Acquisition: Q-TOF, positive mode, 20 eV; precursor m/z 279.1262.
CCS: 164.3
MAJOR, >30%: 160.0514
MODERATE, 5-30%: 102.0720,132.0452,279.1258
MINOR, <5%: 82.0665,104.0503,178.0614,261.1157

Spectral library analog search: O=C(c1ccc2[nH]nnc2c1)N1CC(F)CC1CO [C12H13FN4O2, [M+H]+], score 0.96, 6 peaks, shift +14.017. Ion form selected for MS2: [M+H]+. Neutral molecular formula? C13H15FN4O2. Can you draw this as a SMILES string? Cn1nnc2cc(C(=O)N3CC(F)CC3CO)ccc21.
